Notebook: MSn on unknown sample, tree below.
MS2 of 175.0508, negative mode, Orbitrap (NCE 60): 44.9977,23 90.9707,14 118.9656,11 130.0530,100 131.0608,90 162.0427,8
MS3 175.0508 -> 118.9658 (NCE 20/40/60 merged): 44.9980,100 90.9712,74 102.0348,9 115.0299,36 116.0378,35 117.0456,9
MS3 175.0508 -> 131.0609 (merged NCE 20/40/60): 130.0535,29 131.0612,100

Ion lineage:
C9H7N2O2- -(CO2)-> C8H7N2-
Which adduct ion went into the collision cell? [M-H]-
Assigned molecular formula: C9H8N2O2
In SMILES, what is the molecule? Cc1nc2c(C(=O)O)cccc2[nH]1
